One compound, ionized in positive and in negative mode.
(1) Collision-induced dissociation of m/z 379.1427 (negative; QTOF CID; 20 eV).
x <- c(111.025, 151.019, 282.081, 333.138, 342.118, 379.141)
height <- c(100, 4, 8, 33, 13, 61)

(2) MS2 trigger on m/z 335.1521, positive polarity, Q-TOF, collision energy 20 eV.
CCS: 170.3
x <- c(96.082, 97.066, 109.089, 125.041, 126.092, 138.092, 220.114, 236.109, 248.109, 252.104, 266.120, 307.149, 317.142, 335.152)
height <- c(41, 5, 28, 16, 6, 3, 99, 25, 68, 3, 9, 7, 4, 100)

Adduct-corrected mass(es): 334.1445 from 379.1427 as [M+HCOO]-, 334.1448 from 335.1521 as [M+H]+.
- what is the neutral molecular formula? C16H19FN4O3
- For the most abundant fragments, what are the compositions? from the [M+H]+ precursor, 248.109 C14H15FNO2+; 236.109 C13H15FNO2+; 220.114 C13H15FNO+; 125.041 C7H6FO+; 96.082 C6H10N+
- Can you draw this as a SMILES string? O=C(COc1cccc(F)c1)N1CCCC(O)(Cn2ccnn2)C1
